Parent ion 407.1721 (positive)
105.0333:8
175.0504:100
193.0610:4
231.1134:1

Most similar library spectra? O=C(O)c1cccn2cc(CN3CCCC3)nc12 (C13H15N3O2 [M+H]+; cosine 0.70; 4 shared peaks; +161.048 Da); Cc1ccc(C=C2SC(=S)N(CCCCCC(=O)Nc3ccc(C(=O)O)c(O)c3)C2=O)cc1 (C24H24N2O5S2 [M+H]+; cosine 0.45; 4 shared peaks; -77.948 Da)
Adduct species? [M+H]+
What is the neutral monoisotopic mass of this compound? 406.1641
Formulas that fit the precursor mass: C10H25F2N8O5P (-1.3 ppm), C22H22N4O4 (+1.8 ppm), C12H28F2N6O3S2 (+3.9 ppm); 69 CHNOPSFCl formulas within 5 ppm
Molecular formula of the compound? C22H22N4O4
What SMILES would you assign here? COc1ccnc2[nH]cc(C(=O)C(=O)N3CCN(C(=O)c4ccccc4)CC3C)c12
MS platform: Orbitrap ID-X
Collision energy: NCE 30
